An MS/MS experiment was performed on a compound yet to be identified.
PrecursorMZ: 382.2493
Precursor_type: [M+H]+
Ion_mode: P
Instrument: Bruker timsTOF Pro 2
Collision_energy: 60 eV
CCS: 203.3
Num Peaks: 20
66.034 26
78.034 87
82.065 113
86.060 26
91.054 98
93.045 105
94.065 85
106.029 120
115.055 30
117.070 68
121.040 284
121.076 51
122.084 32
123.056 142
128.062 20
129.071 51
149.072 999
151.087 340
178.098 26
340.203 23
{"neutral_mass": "381.2416", "precursor_ion": "C23H32N3O2+", "fragments": "151.087 C8H11N2O+, 149.072 C8H9N2O+, 121.040 C6H5N2O+, 106.029 C6H4NO+, 93.045 C5H5N2+, 91.054 C7H7+, 82.065 C5H8N+, 78.034 C5H4N+", "diagnostic_ions": "91.054 = benzyl/tropylium", "formula": "C23H31N3O2", "rdbe": "10", "groups": "amide; alcohol; aniline nitrogen; benzene ring; pyridine; piperidine", "smiles": "CCN(c1ccc(C(=O)N2CCC(c3ccccc3)C(CO)C2)cn1)C(C)C"}
